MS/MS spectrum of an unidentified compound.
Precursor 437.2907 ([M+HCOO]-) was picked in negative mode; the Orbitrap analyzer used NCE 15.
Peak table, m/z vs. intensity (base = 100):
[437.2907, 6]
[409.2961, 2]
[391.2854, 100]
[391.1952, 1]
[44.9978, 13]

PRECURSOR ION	C25H41O6-
FORMULA	C24H40O4
RDBE	5
NP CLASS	Terpenoids > Steroids > Cholane steroids
SMILES	CC(CCC(=O)O)C1CCC2C3C(O)CC4CC(O)CCC4(C)C3CCC12C
